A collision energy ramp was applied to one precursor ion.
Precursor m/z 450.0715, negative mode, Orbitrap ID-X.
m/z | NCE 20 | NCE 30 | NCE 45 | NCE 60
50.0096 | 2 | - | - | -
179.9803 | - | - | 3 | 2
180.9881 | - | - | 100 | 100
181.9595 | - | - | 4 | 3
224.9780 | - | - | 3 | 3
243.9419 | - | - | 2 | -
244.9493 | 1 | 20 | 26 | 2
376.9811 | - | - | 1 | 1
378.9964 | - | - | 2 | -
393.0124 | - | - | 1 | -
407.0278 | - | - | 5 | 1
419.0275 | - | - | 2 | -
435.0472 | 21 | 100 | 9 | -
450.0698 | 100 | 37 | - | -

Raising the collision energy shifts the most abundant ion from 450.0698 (C20H21ClN3O3S2-) to 180.9881 (C9H6ClS-).
{"adduct": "[M-H]-", "fragments": "435.0472 C19H18ClN3O3S2-, 180.9881 C9H6ClS-", "formula": "C20H22ClN3O3S2", "smiles": "COc1ccc(NS(=O)(=O)c2sc3ccc(Cl)cc3c2C)cc1N1CCNCC1"}
